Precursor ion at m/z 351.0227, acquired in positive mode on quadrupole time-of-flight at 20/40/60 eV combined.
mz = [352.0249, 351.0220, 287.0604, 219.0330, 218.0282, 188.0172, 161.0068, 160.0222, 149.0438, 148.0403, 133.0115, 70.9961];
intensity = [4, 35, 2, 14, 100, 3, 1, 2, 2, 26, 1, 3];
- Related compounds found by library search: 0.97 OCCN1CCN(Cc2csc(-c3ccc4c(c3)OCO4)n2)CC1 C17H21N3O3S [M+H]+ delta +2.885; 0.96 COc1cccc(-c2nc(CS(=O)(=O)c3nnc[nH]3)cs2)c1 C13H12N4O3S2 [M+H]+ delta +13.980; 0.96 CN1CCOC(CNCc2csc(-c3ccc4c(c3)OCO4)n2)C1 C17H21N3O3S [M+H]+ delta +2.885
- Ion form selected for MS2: [M+H]+
- Exact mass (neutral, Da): 350.0143
- Which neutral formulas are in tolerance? C13H10N4O4S2 (+3.1 ppm), C14H13Cl2FO5 (+8.6 ppm), C11H15F4O2PS2 (-9.4 ppm); 150 CHNOPSFCl formulas within 10 ppm
- Suggest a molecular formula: C13H10N4O4S2
- MS2 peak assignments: 218.0282 C11H8NO2S+
- Degrees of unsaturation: 11
- functional_groups: sulfone, benzene ring, thiazole
- Report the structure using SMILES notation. O=S(=O)(Cc1csc(-c2ccc3c(c2)OCO3)n1)c1nnc[nH]1
